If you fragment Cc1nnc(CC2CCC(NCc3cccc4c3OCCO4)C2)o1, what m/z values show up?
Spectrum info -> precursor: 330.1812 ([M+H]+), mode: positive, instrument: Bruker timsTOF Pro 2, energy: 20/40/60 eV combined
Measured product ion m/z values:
big peaks, above 30% of base peak:
149.0604; 330.1821
mid-size peaks, 5-30%:
77.0388; 91.0546; 103.0546; 105.0338
small peaks, below 5%:
93.0703; 107.0494; 121.0655
